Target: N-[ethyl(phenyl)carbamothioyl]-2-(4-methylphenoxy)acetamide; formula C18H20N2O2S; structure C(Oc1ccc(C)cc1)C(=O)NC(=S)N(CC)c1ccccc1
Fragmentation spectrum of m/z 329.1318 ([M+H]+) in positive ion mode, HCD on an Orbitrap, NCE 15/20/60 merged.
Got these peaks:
peak_mz:
94.065 95.049 119.060 122.096 136.021 164.053 221.075 329.132
Int.:
7 6 17 22 100 76 63 24
